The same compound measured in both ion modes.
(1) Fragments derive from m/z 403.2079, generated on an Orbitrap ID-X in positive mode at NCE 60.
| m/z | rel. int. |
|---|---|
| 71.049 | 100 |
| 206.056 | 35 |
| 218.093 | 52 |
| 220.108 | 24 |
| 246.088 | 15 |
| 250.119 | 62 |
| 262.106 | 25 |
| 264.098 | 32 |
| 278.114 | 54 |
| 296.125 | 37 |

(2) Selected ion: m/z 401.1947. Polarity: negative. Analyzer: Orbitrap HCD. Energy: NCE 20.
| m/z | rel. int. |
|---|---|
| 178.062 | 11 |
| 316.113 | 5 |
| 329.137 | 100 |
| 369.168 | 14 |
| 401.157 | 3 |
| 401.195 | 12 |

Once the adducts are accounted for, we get 402.2006 from 403.2079 as [M+H]+, 402.2020 from 401.1947 as [M-H]-.
{"formula": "C19H26N6O4", "fragments": "from the [M+H]+ precursor, 278.114 C13H16N3O4+, 250.119 C12H16N3O3+, 218.093 C11H12N3O2+, 206.056 C9H8N3O3+, 71.049 C4H7O+", "smiles": "COCCCn1c(C(=O)NCCCn2ccnc2)cc2c(=O)n(C)c(=O)n(C)c21"}
